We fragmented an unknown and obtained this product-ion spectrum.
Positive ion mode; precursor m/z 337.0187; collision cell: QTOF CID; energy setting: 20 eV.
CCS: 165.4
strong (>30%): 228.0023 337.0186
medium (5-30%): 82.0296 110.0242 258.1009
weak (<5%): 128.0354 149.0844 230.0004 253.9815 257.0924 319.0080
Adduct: [M+H]+
Neutral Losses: Br (a bromine radical) to 258.1009
Formula: C14H13BrN2O3
Smiles: CC1CN(C(=O)Cc2ccon2)c2cc(Br)ccc2O1
